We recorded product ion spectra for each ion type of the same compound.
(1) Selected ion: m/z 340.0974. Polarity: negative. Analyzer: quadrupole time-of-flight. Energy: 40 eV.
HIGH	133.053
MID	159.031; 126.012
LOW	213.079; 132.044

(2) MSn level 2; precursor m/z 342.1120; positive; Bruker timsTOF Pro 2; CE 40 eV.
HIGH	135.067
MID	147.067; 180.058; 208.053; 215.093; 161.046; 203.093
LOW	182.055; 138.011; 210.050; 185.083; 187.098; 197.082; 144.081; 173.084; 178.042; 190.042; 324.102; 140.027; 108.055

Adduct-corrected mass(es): 341.1047 from 340.0974 as [M-H]-; 341.1047 from 342.1120 as [M+H]+.
Formula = C17H16ClN5O
Fragments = from the [M+H]+ precursor, 215.093 C11H11N4O+; 208.053 C11H11ClNO+; 180.058 C10H11ClN+; 147.067 C7H7N4+; 135.067 C6H7N4+
Smiles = O=C(Nc1nc2cnccc2[nH]1)C1CCN(c2ccccc2Cl)C1
Name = 1-(2-chlorophenyl)-N-{1H-imidazo[4,5-c]pyridin-2-yl}pyrrolidine-3-carboxamide
